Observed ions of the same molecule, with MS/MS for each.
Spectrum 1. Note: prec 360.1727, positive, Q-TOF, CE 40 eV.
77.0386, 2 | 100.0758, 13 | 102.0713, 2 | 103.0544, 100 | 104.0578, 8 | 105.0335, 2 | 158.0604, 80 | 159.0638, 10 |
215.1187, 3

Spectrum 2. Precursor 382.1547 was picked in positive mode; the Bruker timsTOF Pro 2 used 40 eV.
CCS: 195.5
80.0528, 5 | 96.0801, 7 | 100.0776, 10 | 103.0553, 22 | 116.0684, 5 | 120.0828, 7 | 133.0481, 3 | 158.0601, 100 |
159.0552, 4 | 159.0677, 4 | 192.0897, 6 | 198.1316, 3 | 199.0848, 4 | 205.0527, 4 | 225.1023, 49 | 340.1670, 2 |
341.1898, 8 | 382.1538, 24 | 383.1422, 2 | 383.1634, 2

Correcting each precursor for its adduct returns 359.1654 from 360.1727 as [M+H]+; 359.1655 from 382.1547 as [M+Na]+.
FORMULA	C19H22FN3O3
FRAGMENTS	from the [M+Na]+ precursor, 225.1023 C14H13N2O+, 158.0601 C10H8NO+, 120.0828 C5H11FNO+, 103.0553 C5H8FO+, 100.0776 C5H10NO+
SMILES	O=C(C1CC(F)CN1Cc1ncc(-c2ccccc2)o1)N1CCOCC1
NAME	4-[(2S,4R)-4-fluoro-1-[(5-phenyl-1,3-oxazol-2-yl)methyl]pyrrolidine-2-carbonyl]morpholine
